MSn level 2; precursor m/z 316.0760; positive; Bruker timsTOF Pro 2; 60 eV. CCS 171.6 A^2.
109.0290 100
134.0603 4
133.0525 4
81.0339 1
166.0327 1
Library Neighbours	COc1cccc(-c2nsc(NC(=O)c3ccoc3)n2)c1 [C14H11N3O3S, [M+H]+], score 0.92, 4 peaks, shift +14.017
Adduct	[M+H]+
Candidate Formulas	C9H19Cl2N5OS (0.0 ppm), C15H11ClFN5 (+0.1 ppm), C11H16ClF2NO5 (+0.7 ppm), C12H11F6NO2 (-2.1 ppm), C15H13N3O3S (+3.1 ppm); 62 CHNOPSFCl formulas within 10 ppm
Formula	C15H13N3O3S
Groups	amide; methoxy; benzene ring; furan
Smiles	COc1ccc(-c2nsc(NC(=O)c3ccoc3C)n2)cc1
Name	N-[3-(4-methoxyphenyl)-1,2,4-thiadiazol-5-yl]-2-methylfuran-3-carboxamide
